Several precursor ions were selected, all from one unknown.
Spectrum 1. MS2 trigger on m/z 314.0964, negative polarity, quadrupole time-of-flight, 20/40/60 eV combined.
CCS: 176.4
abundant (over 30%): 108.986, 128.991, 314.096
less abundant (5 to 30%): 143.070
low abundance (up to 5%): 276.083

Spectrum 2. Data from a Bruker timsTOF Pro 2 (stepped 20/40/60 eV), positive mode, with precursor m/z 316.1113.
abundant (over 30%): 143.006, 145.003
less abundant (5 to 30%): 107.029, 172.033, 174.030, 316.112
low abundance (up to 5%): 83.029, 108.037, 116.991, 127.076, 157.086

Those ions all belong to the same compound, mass 315.1037 from 314.0964 as [M-H]-; 315.1040 from 316.1113 as [M+H]+.
Q: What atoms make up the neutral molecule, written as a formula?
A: C15H19ClFNO3
Q: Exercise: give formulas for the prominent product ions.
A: from the [M-H]- precursor, 143.070 C7H11O3-; 128.991 C6H3ClF-
Q: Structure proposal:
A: O=C(O)C(CNCc1ccc(Cl)cc1F)C1CCOCC1
Q: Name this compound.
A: 3-{[(4-chloro-2-fluorophenyl)methyl]amino}-2-(oxan-4-yl)propanoic acid
